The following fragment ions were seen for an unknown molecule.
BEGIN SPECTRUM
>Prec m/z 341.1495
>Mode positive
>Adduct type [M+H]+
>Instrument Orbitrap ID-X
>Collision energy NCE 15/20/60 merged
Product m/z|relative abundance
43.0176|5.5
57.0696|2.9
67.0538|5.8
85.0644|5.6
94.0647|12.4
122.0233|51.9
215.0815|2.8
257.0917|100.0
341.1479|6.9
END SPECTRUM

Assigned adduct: [M+H]+. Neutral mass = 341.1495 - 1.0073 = 340.1422 Da.
My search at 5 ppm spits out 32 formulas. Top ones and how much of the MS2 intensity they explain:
C19H20N2O4 -0.2 ppm, 100%
C12H20N8O2S -2.3 ppm, 100%
C13H21N6O3P +2.8 ppm, 100%
C12H17FN8O3 +4.3 ppm, 100%
Equal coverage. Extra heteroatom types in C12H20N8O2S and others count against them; C19H20N2O4 stands (-0.2 ppm, RDBE 11).
Breaking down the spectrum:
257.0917 C14H13N2O3+, loss of C5H8O
122.0233 C6H4NO2+, loss of C13H17NO2
94.0647 C6H8N+, loss of C13H13NO4
85.0644 C5H9O+, loss of C14H12N2O3
67.0538 C5H7+, loss of C14H14N2O4
43.0176 C2H3O+, loss of C17H18N2O3
Cleavage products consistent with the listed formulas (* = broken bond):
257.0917 *Oc1ccc(C(=O)Nc2cccc(C(C)=O)c2)cn1
122.0233 *Oc1ccc(C(*)=O)cn1
94.0647 *Nc1cccc(*)c1
85.0644 *C1CCOCC1
Answer: C19H20N2O4, CC(=O)c1cccc(NC(=O)c2ccc(OC3CCOCC3)nc2)c1
